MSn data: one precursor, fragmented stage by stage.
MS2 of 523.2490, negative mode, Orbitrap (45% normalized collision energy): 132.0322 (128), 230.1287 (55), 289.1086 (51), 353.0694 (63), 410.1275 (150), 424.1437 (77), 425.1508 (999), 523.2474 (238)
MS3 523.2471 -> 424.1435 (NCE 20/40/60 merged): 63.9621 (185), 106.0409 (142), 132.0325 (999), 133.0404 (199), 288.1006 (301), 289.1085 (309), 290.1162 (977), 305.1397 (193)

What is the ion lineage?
C27H35N6O3S- -(C6H13N)-> C21H22N5O3S-
{"adduct": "[M-H]-", "formula": "C27H36N6O3S", "smiles": "Cc1cnc(Nc2ccc(OCCN3CCCC3)cc2)nc1Nc1cccc(S(=O)(=O)NC(C)(C)C)c1", "name": "Fedratinib"}
